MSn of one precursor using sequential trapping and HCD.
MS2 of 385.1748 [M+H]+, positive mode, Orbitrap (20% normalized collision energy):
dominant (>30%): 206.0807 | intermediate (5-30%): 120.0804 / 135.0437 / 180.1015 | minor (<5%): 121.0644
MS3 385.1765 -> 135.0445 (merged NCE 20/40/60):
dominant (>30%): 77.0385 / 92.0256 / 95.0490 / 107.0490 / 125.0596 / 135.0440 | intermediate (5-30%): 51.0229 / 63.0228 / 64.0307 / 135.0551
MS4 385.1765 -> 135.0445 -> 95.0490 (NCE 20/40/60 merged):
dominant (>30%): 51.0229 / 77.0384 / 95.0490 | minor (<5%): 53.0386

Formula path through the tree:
C21H25N2O5+ -(C13H18N2O3)-> C8H7O2+ -(C2O)-> C6H7O+
- What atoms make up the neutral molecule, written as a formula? C21H24N2O5
- Which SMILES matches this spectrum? COC(=O)C(Cc1ccccc1)NC(=O)CCNC(=O)c1cccc(OC)c1
